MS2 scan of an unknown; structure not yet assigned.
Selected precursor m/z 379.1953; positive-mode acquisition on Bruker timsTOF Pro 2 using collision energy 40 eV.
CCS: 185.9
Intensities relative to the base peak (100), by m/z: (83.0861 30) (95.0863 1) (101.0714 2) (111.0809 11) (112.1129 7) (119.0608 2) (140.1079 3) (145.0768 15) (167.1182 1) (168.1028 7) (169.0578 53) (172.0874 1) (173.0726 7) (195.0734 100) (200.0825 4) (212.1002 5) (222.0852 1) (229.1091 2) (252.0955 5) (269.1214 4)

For [M+H]+ the neutral molecule weighs 379.1953 - 1.0073 = 378.1880.
Of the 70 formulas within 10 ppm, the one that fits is C19H24F2N4O2 (+3.4 ppm, RDBE 9).
Breaking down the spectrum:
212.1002 C10H12F2N3+, loss of C9H13NO2
195.0734 C10H9F2N2+, loss of C9H16N2O2
169.0578 C8H7F2N2+, loss of C11H18N2O2
168.1028 C9H14NO2+, loss of C10H11F2N3
112.1129 C7H14N+, loss of C12H11F2N3O2
111.0809 C7H11O+, loss of C12H14F2N4O
83.0861 C6H11+, loss of C13H14F2N4O2
Product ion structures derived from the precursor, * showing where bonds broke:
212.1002 *NC(C)c1nc2ccccc2n1C(F)F
195.0734 *C(C)c1nc2ccccc2n1C(F)F
169.0578 *c1nc2ccccc2n1C(F)F
168.1028 *C(=O)CNC(=O)C1CCCCC1
Taken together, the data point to CC(NC(=O)CNC(=O)C1CCCCC1)c1nc2ccccc2n1C(F)F (C19H24F2N4O2).
